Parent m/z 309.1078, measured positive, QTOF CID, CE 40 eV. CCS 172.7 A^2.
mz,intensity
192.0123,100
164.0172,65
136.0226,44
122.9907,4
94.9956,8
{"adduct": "[M+H]+", "formula": "C15H17FN2O2S", "smiles": "c1(C)nc(-c2cc(C(=O)N3CCCC(C)(F)C3)co2)cs1"}
